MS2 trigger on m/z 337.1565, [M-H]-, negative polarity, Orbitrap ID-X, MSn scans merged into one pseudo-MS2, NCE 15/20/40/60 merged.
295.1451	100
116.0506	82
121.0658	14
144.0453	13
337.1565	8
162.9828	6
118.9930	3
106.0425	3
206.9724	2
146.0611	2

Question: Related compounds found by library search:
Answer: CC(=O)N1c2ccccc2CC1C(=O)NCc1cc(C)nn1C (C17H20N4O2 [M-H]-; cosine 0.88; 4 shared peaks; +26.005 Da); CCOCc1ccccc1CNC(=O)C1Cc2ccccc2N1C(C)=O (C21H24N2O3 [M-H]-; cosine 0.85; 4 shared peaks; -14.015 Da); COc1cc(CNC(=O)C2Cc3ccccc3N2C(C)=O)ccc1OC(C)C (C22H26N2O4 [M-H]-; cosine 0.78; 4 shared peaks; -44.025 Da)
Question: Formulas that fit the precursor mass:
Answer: C14H28Cl2N4O (-0.7 ppm), C20H22N2O3 (+2.2 ppm), C12H23F5N2O3 (+2.6 ppm), C10H23FN8O2S (-3.2 ppm); 23 CHNOPSFCl formulas within 5 ppm
Question: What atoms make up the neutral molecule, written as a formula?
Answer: C20H22N2O3
Question: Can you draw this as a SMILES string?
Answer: c1ccc2c(c1)CC(C(=O)NCc1cc(C)cc(OC)c1)N2C(C)=O
Question: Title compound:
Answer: (2S)-1-acetyl-N-[(3-methoxy-5-methylphenyl)methyl]-2,3-dihydro-1H-indole-2-carboxamide
